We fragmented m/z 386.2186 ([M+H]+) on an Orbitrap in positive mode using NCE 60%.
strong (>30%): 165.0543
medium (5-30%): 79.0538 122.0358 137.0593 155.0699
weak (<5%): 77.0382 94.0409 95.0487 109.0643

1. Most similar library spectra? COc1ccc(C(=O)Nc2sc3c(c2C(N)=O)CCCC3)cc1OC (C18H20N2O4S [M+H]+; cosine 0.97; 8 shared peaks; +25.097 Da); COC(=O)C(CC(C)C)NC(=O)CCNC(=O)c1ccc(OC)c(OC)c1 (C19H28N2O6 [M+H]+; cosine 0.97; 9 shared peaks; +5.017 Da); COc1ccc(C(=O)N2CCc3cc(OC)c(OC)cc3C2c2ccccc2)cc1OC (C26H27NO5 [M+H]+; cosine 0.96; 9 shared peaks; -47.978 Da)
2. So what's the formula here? C20H27N5O3
3. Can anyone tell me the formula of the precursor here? C20H28N5O3+
4. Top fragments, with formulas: 165.0543 C9H9O3+, 137.0593 C8H9O2+, 109.0643 C7H9O+, 79.0538 C6H7+, 77.0382 C6H5+
5. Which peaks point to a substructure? 77.0382 = phenyl
6. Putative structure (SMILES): CCNc1cc(C)nc(N2CCN(C(=O)c3ccc(OC)c(OC)c3)CC2)n1
